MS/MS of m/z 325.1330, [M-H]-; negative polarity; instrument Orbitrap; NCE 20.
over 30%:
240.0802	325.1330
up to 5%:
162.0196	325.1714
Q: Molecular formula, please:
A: C14H22N4O3S
Q: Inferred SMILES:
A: CC(C)NC(=O)NS(=O)(=O)c1cnccc1N1CCCCC1
